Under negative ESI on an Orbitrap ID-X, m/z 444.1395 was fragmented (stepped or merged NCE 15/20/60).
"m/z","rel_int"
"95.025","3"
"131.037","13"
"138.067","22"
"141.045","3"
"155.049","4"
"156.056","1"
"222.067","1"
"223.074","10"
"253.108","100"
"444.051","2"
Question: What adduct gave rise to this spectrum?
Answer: [M-H]-
Question: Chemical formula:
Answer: C20H18F3N7O2
Question: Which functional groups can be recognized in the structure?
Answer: secondary amine, benzene ring, indole, pyrazole, pyrimidine, trifluoromethyl
Question: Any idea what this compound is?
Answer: Acrizanib
Question: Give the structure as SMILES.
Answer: CNCc1cc(Oc2ccc3c(ccn3C(=O)Nc3cc(C(F)(F)F)n(C)n3)c2)ncn1
